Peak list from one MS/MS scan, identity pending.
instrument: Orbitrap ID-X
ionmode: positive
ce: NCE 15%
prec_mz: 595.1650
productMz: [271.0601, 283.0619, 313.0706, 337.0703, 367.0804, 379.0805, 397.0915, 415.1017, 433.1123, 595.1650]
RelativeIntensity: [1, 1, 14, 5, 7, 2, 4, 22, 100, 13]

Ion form [M+H]+; neutral M computed as 595.1650 - 1.0073 = 594.1577.
5 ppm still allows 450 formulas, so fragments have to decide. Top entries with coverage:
C30H20F2N8O4 +0.3 ppm, 100%
C25H26N10O4S2 -0.5 ppm, 100%
C27H30O15 -1.3 ppm, 98%
Tie-break: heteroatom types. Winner C27H30O15 (-1.3 ppm, RDBE 13); runner-up C30H20F2N8O4 needs more element kinds.
Peak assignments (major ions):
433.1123 C21H21O10+, loss of an anhydrohexose (C6H10O5)
415.1017 C21H19O9+, loss of a hexose (C6H12O6)
367.0804 C20H15O7+, loss of C7H16O8
337.0703 C19H13O6+, loss of C8H18O9
313.0706 C17H13O6+, loss of C10H18O9
The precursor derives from Meloside A (C27H30O15), SMILES O=c1cc(-c2ccc(O)cc2)oc2cc(O)c(C3OC(CO)C(O)C(O)C3OC3OC(CO)C(O)C(O)C3O)c(O)c12.
Which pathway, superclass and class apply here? Shikimates and Phenylpropanoids / Flavonoids
Reported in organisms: Cucumis sativus, Cucumis melo
